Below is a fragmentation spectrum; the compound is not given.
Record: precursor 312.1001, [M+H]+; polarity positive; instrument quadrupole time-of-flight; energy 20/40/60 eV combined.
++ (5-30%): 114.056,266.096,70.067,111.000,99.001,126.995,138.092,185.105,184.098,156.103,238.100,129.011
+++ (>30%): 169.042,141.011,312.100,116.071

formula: C15H18ClNO4
groups: carboxylic acid, amide, benzene ring, pyrrolidine, aryl chloride
smiles: CCC(Oc1ccccc1Cl)C(=O)N1CCCC1C(=O)O
name: 1-[2-(2-chlorophenoxy)butanoyl]pyrrolidine-2-carboxylic acid
